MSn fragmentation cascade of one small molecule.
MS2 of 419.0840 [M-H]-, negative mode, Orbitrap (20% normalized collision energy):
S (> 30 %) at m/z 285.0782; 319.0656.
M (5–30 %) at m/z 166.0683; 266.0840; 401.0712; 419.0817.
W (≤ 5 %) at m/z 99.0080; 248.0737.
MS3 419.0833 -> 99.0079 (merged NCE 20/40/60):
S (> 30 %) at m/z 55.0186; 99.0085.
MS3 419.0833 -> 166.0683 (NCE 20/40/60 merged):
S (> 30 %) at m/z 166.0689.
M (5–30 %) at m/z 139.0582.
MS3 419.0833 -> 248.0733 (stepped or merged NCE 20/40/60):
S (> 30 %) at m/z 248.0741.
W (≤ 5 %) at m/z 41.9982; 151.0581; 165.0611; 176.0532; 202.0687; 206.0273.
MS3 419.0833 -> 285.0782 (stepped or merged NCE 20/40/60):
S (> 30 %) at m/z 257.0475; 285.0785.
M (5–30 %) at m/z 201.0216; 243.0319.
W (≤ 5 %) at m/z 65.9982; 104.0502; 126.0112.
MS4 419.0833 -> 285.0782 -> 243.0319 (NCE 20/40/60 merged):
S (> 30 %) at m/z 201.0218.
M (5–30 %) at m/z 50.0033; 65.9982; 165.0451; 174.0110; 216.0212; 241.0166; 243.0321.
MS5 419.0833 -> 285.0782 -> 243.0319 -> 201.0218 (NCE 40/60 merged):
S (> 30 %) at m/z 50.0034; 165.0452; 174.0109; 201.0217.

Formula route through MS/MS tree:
C20H20ClN2O4S- -(C16H17ClN2OS)-> C4H3O3-
C20H20ClN2O4S- -(C11H8ClNO4)-> C9H12NS-
Formula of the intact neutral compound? C20H21ClN2O4S
Candidate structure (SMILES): N(C(=O)CCC(=O)O)c1sc2c(c1C(=O)Nc1ccc(Cl)cc1)CCC(C)C2
Name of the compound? 4-({3-[(4-chloroanilino)carbonyl]-6-methyl-4,5,6,7-tetrahydro-1-benzothien-2-yl}amino)-4-oxobutanoic acid
